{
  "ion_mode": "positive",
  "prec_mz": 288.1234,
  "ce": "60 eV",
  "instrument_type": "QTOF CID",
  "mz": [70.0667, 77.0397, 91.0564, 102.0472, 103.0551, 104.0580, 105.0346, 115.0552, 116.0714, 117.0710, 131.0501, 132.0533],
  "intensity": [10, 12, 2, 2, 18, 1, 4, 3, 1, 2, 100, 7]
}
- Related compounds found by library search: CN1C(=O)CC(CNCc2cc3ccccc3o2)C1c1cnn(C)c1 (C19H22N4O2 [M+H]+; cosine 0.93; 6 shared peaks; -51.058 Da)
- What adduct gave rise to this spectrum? [M+H]+
- Candidate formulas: C9H17N7O2S (-1.1 ppm), C16H17NO4 (+1.3 ppm), C9H23ClN3O3P (-1.5 ppm), C11H20F3NO2S (-2.0 ppm), C14H19F2NOS (+2.0 ppm); 31 CHNOPSFCl formulas within 10 ppm
- Formula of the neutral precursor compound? C16H17NO4
- Parent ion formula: C16H18NO4+
- Which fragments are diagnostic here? 77.0397 = phenyl, 70.0667 = pyrrolinium (proline/pyrrolidine immonium)
- Deduced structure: O=C(O)C1CCCN1C(=O)CCc1cc2ccccc2o1
